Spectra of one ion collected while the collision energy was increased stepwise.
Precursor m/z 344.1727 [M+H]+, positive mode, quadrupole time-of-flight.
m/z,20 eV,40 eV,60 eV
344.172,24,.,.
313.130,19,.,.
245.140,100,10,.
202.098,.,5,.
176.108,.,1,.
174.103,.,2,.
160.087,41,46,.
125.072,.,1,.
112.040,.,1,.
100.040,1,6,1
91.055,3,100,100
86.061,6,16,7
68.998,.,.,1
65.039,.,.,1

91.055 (C7H7+) becomes the base peak at high energy, while 245.140 (C13H17N4O+) holds that role at low energy.
Anyone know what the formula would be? C17H21N5O3
Structural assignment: CNC(=O)CC(=O)N1CCOCC1c1ncnn1Cc1ccccc1
Name: 3-[3-(1-benzyl-1H-1,2,4-triazol-5-yl)morpholin-4-yl]-N-methyl-3-oxopropanamide
